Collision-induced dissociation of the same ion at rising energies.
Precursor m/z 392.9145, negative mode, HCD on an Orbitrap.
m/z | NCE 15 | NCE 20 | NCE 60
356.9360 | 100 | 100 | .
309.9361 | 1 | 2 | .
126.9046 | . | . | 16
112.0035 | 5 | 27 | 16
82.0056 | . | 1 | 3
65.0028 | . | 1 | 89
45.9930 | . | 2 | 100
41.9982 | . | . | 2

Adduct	[M+Cl]-
Formula	C11H7IN2O4
Smiles	O=C(Nc1ccc(I)cc1)c1ccc([N+](=O)[O-])o1
